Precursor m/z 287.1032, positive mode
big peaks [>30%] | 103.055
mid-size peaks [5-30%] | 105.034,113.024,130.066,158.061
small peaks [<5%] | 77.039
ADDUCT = [M+H]+
FORMULA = C15H14N2O4
FRAGMENTS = 158.061 C10H8NO+; 130.066 C9H8N+; 113.024 C5H5O3+; 77.039 C6H5+
DIAGNOSTIC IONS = 77.039 = phenyl
SMILES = o1cc(CNC(=O)C2CC2C(=O)O)nc1-c1ccccc1
INSTRUMENT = Bruker timsTOF Pro 2
COLLISION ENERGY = 40 eV
CCS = 161.1
